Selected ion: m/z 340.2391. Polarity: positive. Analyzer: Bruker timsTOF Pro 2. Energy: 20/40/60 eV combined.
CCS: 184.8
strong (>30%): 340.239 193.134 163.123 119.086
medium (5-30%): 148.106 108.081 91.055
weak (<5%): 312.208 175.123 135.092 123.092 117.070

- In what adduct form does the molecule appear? [M+H]+
- What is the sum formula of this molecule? C21H29N3O
- Substructures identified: tertiary amine, benzene ring, imidazole
- Propose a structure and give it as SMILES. CCn1cnc2c1CCN(Cc1cc(C)ccc1C)C21CCOCC1
